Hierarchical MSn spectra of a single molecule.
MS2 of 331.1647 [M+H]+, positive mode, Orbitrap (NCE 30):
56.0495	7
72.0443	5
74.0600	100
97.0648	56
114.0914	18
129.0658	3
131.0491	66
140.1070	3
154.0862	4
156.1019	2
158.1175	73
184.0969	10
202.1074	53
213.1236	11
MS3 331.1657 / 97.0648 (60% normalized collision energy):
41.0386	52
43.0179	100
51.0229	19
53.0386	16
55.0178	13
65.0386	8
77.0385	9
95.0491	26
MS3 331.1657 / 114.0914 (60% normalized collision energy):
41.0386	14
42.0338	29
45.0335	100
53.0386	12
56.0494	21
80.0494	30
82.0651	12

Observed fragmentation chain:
C18H23N2O4+, minus C12H14N2O3 gives C6H9O+
C18H23N2O4+, minus C12H11NO3 gives C6H12NO+
formula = C18H22N2O4
smiles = O=C(NCc1coc2ccccc12)N1CCOC2(CCCOC2)C1
